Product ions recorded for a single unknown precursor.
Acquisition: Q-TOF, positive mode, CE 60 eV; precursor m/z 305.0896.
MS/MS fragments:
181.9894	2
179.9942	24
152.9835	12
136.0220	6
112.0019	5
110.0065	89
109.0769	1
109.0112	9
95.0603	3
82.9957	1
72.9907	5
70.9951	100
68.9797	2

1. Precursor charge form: [M+H]+
2. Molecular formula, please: C14H16N4S2
3. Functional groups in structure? secondary amine; thiophene; pyrazole; thiazole
4. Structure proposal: Cc1cnn(CCNCc2csc(-c3cccs3)n2)c1
